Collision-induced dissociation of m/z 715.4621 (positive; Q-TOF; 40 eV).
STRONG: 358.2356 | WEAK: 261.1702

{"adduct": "[2M+H]+", "formula": "C18H27N7O", "rdbe": "9", "smiles": "Cn1cnnc1CC1(O)CCCN(c2ccnc(N3CCCCC3)n2)C1"}
